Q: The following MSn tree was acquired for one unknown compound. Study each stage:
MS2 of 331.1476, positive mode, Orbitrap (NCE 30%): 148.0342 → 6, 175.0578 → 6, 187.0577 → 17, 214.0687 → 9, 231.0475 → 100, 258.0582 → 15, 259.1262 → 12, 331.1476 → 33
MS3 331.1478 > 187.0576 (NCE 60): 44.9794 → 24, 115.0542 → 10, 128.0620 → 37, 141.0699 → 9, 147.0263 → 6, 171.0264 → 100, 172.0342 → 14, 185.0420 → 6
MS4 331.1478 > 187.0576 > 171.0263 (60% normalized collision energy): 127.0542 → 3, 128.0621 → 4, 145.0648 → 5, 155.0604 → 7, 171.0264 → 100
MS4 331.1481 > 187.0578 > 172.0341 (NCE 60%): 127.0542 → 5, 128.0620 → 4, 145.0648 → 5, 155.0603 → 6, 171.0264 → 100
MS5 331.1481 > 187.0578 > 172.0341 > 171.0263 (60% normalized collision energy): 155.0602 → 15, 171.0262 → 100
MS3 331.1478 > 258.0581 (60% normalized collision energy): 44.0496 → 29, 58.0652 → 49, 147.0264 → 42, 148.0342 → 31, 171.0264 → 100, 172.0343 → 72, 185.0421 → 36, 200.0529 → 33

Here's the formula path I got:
C18H23N2O2S+ -(C6H12N2O2)-> C12H11S+ -(CH4)-> C11H7S+
C18H23N2O2S+ -(C6H12N2O2)-> C12H11S+ -(CH3)-> C11H8S+ -(H)-> C11H7S+
C18H23N2O2S+ -(C4H11N)-> C14H12NO2S+
{"adduct": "[M+H]+", "formula": "C18H22N2O2S", "smiles": "CCOC(=O)C(C#N)(CCN(C)C)c1csc2ccc(C)cc12", "name": "ethyl 2-cyano-4-(dimethylamino)-2-(5-methyl-1-benzothien-3-yl)butanoate"}
